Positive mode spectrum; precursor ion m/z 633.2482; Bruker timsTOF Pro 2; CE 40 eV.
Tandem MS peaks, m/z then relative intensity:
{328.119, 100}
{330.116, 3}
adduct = [2M+Na]+
formula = C16H20ClN3O
